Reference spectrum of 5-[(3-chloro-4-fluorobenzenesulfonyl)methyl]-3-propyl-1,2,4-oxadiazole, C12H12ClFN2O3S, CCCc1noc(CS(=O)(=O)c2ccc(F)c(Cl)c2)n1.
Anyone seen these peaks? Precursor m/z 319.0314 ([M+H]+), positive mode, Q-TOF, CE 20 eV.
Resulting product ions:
INTENSE (> 30 %): 85.0766 / 126.0791 / 192.9523 / 319.0320 | MODERATE (5–30 %): 84.0688 / 86.0604 / 97.0767 / 98.0842 / 111.0555 / 125.0716 / 128.9906 / 176.9575 / 234.9628 | FAINT (≤ 5 %): 83.0608 / 141.0661 / 156.9971
